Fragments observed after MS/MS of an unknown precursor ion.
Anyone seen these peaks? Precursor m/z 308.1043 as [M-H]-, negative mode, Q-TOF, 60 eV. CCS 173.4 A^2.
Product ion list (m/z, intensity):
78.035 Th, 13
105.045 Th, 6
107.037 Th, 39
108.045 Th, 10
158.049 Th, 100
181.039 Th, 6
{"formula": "C17H15N3O3", "groups": "amide, methoxy, benzene ring, pyridine", "smiles": "COc1ccc(NC(=O)c2ccc(C)[nH]c2=O)c2cccnc12"}
